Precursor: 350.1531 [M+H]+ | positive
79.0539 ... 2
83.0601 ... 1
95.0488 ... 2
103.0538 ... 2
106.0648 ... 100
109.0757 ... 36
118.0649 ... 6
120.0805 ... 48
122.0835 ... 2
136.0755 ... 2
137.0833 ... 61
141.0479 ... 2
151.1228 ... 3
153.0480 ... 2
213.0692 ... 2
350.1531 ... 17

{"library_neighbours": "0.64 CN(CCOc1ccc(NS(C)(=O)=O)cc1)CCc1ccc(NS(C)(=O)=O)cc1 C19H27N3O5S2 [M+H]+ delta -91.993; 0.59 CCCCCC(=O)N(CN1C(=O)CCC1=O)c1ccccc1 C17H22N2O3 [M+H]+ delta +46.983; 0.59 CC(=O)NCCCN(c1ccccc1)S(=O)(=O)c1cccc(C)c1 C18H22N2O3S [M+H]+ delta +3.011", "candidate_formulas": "C17H23N3O3S (-0.5 ppm), C9H25ClFN7O2S (-1.4 ppm), C12H24ClN7OS (+1.9 ppm), C12H23F4N3O2S (+3.2 ppm), C12H18F3N7O2 (-4.5 ppm); 31 CHNOPSFCl formulas within 5 ppm", "formula": "C17H23N3O3S", "smiles": "Cn1cc(S(=O)(=O)N(CCO)c2ccccc2)c(C2CCCC2)n1", "instrument": "Orbitrap ID-X", "collision_energy": "stepped or merged NCE 20/30/60"}
